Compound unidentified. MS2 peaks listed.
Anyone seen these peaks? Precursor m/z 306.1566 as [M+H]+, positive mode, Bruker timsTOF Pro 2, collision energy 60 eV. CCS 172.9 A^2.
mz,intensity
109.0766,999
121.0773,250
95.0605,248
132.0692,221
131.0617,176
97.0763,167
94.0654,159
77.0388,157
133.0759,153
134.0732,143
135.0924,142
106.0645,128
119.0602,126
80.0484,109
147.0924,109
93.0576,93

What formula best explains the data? C14H19N5O3
Give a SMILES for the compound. Cc1conc1NC(=O)NC1CCOC1c1cnn(C)c1C
